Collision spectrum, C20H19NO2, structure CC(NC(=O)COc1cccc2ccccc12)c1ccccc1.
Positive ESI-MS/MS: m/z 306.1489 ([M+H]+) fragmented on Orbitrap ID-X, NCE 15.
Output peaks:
105.070	100	C8H9+
145.065	10	C10H9O+
157.065	15	C11H9O+
185.060	35	C12H9O2+
202.086	93	C12H12NO2+
306.149	17	C20H20NO2+
